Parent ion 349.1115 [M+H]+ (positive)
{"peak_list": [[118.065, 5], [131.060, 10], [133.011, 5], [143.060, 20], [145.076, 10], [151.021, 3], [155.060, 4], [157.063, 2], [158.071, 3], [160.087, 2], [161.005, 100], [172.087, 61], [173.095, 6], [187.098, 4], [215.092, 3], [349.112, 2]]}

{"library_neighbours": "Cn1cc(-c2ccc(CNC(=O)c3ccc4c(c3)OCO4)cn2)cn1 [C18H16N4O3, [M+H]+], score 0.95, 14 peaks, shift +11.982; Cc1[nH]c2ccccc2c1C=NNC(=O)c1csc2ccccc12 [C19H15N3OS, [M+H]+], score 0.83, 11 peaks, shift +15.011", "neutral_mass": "348.1045", "candidate_formulas": "C19H16N4OS (-0.7 ppm), C9H21ClN4O8 (-1.6 ppm), C10H24N2O7S2 (+5.0 ppm); 49 CHNOPSFCl formulas within 5 ppm", "formula": "C19H16N4OS", "precursor_ion": "C19H17N4OS+", "fragments": "172.087 C10H10N3+, 161.005 C9H5OS+, 143.060 C9H7N2+", "rdbe": "14", "smiles": "Cn1cc(-c2ccc(CNC(=O)c3cc4ccccc4s3)cn2)cn1", "instrument": "Orbitrap ID-X", "collision_energy": "NCE 60%"}
